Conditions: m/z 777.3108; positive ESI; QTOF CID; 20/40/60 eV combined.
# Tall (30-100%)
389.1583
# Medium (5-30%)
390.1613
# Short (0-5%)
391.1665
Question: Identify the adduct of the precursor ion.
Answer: [2M+H]+
Question: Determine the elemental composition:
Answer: C20H19F3N4O
Question: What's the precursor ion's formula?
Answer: C40H39F6N8O2+
Question: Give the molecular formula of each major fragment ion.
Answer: 389.1583 C20H20F3N4O+
